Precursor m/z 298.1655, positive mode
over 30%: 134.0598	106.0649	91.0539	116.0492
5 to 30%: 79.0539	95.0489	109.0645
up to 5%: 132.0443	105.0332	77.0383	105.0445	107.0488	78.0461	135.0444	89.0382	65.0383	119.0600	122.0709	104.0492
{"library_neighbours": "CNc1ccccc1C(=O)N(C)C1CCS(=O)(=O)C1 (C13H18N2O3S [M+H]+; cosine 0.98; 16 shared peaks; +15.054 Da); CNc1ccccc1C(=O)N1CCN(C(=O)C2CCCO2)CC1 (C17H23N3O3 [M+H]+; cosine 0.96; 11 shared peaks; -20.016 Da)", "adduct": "[M+H]+", "formula": "C16H19N5O", "fragments": "134.0598 C8H8NO+; 116.0492 C8H6N+; 106.0649 C7H8N+; 91.0539 C7H7+; 79.0539 C6H7+", "groups": "amide; aniline nitrogen; benzene ring; piperazine", "smiles": "CNc1ccccc1C(=O)N1CCN(c2cnccn2)CC1", "instrument": "Orbitrap ID-X", "collision_energy": "NCE 60%"}
